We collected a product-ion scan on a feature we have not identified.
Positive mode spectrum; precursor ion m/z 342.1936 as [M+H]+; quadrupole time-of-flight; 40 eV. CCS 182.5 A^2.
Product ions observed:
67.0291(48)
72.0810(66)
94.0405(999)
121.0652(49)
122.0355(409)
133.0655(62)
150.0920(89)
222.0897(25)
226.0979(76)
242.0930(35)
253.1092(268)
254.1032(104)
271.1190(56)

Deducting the [M+H]+ adduct from the precursor gives 342.1936 - 1.0073 = 341.1863 Da.
The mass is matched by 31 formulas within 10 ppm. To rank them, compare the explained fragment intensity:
C18H23N5O2 +3.4 ppm, 100%
C16H28N3O3P -1.5 ppm, 94%
C17H28ClN3O2 -2.0 ppm, 94%
C13H24ClN9 +5.9 ppm, 94%
C17H27NO6 +7.3 ppm, 92%
Going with C18H23N5O2 here - most fragments fit it, +3.4 ppm off, RDBE 10.
Fragment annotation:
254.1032 C13H12N5O+, loss of C5H12O
253.1092 C14H13N4O+, loss of C4H11NO
150.0920 C9H12NO+, loss of C9H12N4O
122.0355 C5H4N3O+, loss of C13H20N2O
94.0405 C4H4N3+, loss of C14H20N2O2
Fragment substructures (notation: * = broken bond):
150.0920 *NCC(*)c1cccc(OC)c1
122.0355 *C(=O)c1nccnc1N
94.0405 *c1nccnc1N
Formula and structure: C18H23N5O2; COc1cccc(C(CNC(=O)c2nccnc2N)N2CCCC2)c1
